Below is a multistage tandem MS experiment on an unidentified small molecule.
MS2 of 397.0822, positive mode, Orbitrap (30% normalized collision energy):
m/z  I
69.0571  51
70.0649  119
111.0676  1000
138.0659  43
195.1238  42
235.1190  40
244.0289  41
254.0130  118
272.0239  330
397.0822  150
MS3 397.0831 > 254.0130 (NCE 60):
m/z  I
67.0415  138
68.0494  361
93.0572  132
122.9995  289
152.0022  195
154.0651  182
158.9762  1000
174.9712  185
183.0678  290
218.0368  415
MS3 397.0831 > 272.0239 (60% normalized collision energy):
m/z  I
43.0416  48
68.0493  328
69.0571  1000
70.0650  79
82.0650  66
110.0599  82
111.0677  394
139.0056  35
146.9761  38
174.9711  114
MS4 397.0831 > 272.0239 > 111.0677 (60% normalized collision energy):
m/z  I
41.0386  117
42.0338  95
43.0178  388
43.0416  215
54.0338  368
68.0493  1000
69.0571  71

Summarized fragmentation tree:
C17H19Cl2N4O3+ -(C5H9N3O2)-> C12H10Cl2NO+
C17H19Cl2N4O3+ -(C5H7N3O)-> C12H12Cl2NO2+ -(C6H3Cl2O)-> C6H9NO+
Adduct: [M+H]+. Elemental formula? C17H18Cl2N4O3. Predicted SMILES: CC(=O)Nc1cnn(C2CCN(C(=O)COc3ccc(Cl)cc3Cl)C2)c1.
